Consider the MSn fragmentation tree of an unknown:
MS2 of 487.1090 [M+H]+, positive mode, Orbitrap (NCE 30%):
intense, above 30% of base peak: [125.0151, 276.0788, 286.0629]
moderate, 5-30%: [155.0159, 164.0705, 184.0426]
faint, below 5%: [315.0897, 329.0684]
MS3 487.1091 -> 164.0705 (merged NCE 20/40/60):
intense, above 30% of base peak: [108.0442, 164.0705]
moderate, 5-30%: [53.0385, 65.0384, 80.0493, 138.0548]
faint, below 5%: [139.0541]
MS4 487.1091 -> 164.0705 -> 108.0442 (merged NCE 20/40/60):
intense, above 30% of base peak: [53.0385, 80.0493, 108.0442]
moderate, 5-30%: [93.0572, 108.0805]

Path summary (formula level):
C24H24ClN2O5S+ -(C15H14ClNO3S)-> C9H10NO2+ -(C3H4O)-> C6H6NO+
What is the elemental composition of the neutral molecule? C24H23ClN2O5S. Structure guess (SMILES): Cc1ccc(S(=O)(=O)N(CC(=O)Nc2ccc3c(c2)OCCO3)Cc2ccc(Cl)cc2)cc1.
